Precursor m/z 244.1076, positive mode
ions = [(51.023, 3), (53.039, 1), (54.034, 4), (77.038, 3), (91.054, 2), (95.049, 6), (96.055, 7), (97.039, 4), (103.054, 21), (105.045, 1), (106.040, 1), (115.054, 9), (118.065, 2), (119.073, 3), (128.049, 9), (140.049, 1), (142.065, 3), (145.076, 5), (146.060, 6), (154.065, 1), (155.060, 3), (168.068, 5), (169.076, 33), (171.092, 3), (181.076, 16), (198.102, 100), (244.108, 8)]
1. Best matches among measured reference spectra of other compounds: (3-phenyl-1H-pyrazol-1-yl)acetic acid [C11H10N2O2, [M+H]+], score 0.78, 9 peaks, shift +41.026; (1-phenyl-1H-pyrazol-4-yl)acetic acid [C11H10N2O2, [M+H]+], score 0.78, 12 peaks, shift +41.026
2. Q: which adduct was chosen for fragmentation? [M+H]+
3. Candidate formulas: C10H17ClF3N (+0.7 ppm), C8H14ClN7 (+1.7 ppm), C13H13N3O2 (-1.9 ppm), C5H15ClFN7O (-3.0 ppm), C8H13F4N3O (+3.5 ppm)
4. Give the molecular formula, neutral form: C13H13N3O2
5. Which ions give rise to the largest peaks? 198.102 C12H12N3+, 181.076 C12H9N2+, 103.054 C8H7+
6. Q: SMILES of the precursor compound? O=C(O)C(Cc1ccccc1)Nc1ncccn1
7. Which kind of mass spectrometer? Orbitrap ID-X, MSn scans merged into one pseudo-MS2
8. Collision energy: merged NCE 20/30/40/60
